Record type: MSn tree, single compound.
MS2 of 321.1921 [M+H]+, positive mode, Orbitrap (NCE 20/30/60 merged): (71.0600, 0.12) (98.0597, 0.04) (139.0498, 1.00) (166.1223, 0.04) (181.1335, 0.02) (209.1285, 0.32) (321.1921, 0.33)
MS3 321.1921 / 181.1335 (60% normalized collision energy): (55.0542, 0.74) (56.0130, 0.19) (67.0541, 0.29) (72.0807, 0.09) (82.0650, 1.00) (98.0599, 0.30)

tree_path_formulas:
C16H25N4O3+, minus C6H8N2O2 gives C10H17N2O+
{"formula": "C16H24N4O3", "smiles": "COc1nn(C)cc1C(=O)N1CCC(C(=O)N2CCCC2)CC1"}
